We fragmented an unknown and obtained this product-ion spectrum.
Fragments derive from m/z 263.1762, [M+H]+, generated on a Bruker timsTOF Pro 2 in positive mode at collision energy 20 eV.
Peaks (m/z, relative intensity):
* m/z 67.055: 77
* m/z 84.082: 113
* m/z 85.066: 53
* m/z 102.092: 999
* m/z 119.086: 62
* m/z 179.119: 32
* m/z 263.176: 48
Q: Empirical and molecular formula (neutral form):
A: C15H22N2O2
Q: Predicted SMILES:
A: Cc1ccccc1CCNC(=O)NC1(CO)CCC1
